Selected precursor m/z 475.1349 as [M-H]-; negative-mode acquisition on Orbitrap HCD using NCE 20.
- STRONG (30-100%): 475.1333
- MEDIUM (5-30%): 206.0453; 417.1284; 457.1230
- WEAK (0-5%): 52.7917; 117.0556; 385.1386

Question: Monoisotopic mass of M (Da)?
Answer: 476.1431
Question: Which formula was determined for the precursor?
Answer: C22H23N2O10-
Question: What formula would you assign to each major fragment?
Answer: 457.1230 C22H21N2O9-; 417.1284 C20H21N2O8-; 206.0453 C10H8NO4-
Question: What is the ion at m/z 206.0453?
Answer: C10H8NO4-
Question: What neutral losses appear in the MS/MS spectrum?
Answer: H2O (water) to 457.1230
Question: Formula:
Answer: C22H24N2O10
Question: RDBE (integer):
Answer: 12
Question: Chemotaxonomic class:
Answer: Tetracarboxylic acids and derivatives
Question: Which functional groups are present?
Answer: carboxylic acid; aniline nitrogen; benzene ring
Question: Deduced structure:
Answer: O=C(O)CN(CC(=O)O)c1ccccc1OCCOc1ccccc1N(CC(=O)O)CC(=O)O
Question: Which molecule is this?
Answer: BAPTA
